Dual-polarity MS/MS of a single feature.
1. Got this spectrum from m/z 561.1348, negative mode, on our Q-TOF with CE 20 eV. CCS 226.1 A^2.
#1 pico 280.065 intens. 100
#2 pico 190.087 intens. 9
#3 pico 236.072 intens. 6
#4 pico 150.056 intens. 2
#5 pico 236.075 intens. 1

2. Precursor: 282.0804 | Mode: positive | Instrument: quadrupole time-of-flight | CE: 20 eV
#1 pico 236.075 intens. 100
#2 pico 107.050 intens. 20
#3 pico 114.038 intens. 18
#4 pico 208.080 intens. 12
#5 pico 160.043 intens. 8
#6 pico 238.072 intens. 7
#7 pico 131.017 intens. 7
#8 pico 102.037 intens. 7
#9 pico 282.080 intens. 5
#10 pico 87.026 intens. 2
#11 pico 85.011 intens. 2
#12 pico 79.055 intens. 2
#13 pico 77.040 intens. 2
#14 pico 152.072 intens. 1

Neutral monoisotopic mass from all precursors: 281.0710 from 561.1348 as [2M-H]-, 281.0731 from 282.0804 as [M+H]+.
Neutral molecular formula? C13H15NO4S
Fragment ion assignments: from the [2M-H]- precursor, 280.065 C13H14NO4S-; 190.087 C11H12NO2-
SMILES: c1(OCC(=O)NC2(C(=O)O)CCSC2)ccccc1
